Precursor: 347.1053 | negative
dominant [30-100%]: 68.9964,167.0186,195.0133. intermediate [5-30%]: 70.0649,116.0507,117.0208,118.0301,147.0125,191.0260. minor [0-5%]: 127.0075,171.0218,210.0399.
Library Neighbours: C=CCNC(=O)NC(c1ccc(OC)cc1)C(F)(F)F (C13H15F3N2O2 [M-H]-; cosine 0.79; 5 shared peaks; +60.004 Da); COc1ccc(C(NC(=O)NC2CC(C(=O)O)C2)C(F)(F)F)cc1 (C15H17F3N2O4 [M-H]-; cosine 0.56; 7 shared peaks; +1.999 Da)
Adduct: [M-H]-
Candidate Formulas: C15H19F3N2O2S (+1.8 ppm), C12H26ClFN2O2S2 (+5.0 ppm), C17H17F5O2 (-6.6 ppm); 100 CHNOPSFCl formulas within 10 ppm
Formula: C15H19F3N2O2S
Fragments: 195.0133 C9H3F2NO2-; 116.0507 C8H6N-; 70.0649 C4H8N-; 68.9964 CF3-
Groups: methoxy; urea; thioether; benzene ring; trifluoromethyl
Smiles: COc1ccc(C(NC(=O)N(C)C2CCSC2)C(F)(F)F)cc1
Instrument: Bruker timsTOF Pro 2
Collision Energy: 60 eV
Ccs: 180.6
